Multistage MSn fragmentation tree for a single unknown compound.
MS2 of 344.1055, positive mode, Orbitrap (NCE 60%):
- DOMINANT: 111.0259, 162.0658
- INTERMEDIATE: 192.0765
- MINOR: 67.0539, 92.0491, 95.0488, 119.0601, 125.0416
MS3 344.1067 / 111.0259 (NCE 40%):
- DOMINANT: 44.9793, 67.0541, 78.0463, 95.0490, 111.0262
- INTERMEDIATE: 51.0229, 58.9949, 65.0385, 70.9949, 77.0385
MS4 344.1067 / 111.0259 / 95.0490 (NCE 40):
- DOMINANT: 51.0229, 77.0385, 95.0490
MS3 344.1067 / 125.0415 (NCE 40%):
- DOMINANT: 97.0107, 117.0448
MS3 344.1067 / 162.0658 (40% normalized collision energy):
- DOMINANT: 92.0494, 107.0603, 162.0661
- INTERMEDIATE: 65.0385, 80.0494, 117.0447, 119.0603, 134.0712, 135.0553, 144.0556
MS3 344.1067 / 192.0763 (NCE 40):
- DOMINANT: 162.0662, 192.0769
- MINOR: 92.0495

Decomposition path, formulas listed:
C17H18N3O3S+, minus C11H11N3O3 gives C6H7S+
C17H18N3O3S+, minus C10H9N3O3 gives C7H9S+
C17H18N3O3S+, minus C9H10O2S gives C8H8N3O+
C17H18N3O3S+, minus C8H8OS gives C9H10N3O2+
- Which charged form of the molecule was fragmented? [M+H]+
- Elemental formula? C17H17N3O3S
- Compound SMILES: Cc1ccc(CCc2nc(-c3cc4c([nH]c3=O)CCOC4)no2)s1
